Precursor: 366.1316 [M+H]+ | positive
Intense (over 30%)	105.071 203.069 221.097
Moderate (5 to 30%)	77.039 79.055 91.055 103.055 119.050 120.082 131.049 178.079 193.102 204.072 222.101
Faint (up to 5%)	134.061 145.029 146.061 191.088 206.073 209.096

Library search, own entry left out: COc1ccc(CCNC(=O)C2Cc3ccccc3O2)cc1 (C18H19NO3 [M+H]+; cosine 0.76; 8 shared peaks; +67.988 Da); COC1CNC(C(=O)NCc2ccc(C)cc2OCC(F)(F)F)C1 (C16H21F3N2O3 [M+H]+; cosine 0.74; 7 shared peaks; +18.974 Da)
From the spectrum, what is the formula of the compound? C19H18F3NO3
Fragment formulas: 203.069 C10H10F3O+, 131.049 C9H7O+, 79.055 C6H7+, 77.039 C3H6FO+
Suggested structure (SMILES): O=C(NCc1cccc(COCC(F)(F)F)c1)C1COc2ccccc21
Instrument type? Bruker timsTOF Pro 2
Which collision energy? 40 eV
Collision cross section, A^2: 178.8
